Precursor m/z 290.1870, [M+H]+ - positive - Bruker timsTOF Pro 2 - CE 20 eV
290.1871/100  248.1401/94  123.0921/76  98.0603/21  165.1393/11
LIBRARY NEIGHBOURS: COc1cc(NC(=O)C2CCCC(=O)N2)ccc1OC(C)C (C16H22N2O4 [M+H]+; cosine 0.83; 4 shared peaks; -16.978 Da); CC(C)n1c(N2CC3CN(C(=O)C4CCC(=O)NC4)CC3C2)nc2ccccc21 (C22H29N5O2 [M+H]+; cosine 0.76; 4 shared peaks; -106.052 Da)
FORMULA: C16H23N3O2
SMILES: CC(C)N(C)c1cccc(NC(=O)C2CCCC(=O)N2)c1
